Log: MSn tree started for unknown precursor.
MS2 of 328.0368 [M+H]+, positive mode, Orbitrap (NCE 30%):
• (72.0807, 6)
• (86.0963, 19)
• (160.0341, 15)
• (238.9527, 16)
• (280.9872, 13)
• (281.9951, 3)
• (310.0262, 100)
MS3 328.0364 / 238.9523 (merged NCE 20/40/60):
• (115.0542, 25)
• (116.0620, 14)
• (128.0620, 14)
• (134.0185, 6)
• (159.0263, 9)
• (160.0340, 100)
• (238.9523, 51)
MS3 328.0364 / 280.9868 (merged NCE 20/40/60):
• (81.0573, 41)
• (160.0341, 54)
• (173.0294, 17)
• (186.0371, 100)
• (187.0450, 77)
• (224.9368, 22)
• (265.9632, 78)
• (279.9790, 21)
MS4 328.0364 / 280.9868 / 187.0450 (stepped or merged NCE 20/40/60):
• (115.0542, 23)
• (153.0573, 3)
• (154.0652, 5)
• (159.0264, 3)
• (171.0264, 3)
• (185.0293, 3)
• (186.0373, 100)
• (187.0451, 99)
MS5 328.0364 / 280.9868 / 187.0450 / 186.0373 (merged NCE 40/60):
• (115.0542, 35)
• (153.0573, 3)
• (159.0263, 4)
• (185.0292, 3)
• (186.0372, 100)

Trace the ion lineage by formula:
C14H19BrNOS+, minus C4H11NO gives C10H8BrS+
C14H19BrNOS+, minus C2H7O gives C12H12BrNS+
FORMULA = C14H18BrNOS
SMILES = CCN(CC)CC(O)c1cc2cc(Br)ccc2s1
